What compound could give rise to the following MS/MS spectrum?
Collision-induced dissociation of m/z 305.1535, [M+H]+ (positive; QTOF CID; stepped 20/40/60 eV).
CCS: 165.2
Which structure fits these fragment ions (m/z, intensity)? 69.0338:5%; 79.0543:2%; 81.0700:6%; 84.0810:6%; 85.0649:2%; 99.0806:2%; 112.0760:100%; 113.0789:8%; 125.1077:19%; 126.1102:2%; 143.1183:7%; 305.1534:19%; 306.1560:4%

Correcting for [M+H]+, the parent compound comes out at 305.1535 - 1.0073 = 304.1462 Da.
Elemental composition C13H24N2O4S (+1.8 ppm, RDBE 3), picked from 29 formulas within 10 ppm.
Explained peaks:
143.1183 C7H15N2O+, loss of C6H10O3S
125.1077 C7H13N2+, loss of C6H12O4S
112.0760 C6H10NO+, loss of C7H15NO3S
84.0810 C5H10N+, loss of C8H15NO4S
81.0700 C6H9+, loss of C7H16N2O4S
69.0338 C4H5O+, loss of C9H20N2O3S
Compound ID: N-methyl-1-(5-methyloxolan-2-yl)-N-[2-(2-oxopyrrolidin-1-yl)ethyl]methanesulfonamide; molecular formula C13H24N2O4S; SMILES CC1CCC(CS(=O)(=O)N(C)CCN2CCCC2=O)O1
Stereochemistry: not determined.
